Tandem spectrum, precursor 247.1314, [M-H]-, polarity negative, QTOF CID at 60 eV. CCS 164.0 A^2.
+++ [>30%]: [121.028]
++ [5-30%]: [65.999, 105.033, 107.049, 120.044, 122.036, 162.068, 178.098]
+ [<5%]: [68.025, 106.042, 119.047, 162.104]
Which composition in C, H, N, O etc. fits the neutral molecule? C11H16N6O
2D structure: CC(C)(C)Cc1cc(NC(=O)c2c[nH]nn2)[nH]n1
